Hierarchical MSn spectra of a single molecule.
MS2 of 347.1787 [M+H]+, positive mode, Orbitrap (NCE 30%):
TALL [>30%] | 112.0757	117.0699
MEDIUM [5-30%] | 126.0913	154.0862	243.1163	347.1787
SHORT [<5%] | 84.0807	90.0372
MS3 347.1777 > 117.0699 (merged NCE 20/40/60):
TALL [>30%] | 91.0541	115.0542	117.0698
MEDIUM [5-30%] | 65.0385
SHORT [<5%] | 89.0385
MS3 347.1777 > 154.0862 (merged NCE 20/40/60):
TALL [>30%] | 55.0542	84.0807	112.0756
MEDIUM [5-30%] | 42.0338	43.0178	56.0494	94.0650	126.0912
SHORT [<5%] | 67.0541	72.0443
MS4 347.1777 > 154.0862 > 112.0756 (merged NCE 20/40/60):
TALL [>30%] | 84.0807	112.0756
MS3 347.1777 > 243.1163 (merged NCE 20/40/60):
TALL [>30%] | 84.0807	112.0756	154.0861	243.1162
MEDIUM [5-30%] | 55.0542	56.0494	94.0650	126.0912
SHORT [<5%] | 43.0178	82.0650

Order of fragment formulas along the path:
C19H27N2O2S+ -(C10H18N2O2S)-> C9H9+
C19H27N2O2S+ -(C11H15NS)-> C8H12NO2+ -(C2H2O)-> C6H10NO+
C19H27N2O2S+ -(C8H8)-> C11H19N2O2S+
{"formula": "C19H26N2O2S", "smiles": "CC(=O)N1CCC(C(=O)N2CCSC(c3ccccc3)CC2)CC1"}
